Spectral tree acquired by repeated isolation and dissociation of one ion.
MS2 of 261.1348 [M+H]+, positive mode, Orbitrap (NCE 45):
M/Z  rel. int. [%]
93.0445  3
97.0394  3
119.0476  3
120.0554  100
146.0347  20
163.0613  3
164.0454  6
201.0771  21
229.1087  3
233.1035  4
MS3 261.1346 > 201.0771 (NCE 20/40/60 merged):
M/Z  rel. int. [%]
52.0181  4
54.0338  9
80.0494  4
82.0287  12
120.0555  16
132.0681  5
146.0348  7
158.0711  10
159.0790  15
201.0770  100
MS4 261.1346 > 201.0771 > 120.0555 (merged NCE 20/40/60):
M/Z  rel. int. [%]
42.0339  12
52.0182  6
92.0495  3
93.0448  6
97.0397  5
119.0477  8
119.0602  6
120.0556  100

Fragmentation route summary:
C13H17N4O2+ -(C3H8O)-> C10H9N4O+ -(C4H3NO)-> C6H6N3+
What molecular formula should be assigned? C13H16N4O2. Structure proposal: COC1(CNC(=O)c2cnc3cccnn23)CCC1.
